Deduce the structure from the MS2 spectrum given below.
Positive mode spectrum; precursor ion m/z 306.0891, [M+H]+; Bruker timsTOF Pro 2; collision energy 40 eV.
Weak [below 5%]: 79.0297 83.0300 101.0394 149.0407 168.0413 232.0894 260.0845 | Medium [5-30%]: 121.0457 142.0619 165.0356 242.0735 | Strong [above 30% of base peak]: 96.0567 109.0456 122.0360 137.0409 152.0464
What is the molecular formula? C14H12FN3O4. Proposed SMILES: O=C(O)Cn1ccc(NC(=O)C2Cc3cc(F)ccc3O2)n1.
